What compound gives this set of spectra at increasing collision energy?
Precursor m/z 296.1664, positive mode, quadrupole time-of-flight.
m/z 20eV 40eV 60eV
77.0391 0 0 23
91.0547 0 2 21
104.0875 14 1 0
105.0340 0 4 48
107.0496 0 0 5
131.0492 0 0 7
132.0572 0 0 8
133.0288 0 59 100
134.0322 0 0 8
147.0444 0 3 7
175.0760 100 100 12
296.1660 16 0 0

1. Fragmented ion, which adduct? [M+H]+
2. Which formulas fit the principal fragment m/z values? 133.0288 C8H5O2+; 105.0340 C7H5O+; 104.0875 C5H11FN+; 91.0547 C7H7+; 77.0391 C6H5+
3. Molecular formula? C16H22FNO3
4. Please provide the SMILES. CC(CO)(CCF)NC(=O)c1cccc2c1OC(C)(C)C2
5. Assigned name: N-(4-fluoro-1-hydroxy-2-methylbutan-2-yl)-2,2-dimethyl-2,3-dihydro-1-benzofuran-7-carboxamide
